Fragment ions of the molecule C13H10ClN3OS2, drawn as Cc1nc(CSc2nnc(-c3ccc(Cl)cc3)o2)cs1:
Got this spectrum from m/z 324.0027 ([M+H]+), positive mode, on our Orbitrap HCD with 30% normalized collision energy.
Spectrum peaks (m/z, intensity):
70.9946 (7), 112.0211 (100, C5H6NS+), 130.0317 (16)
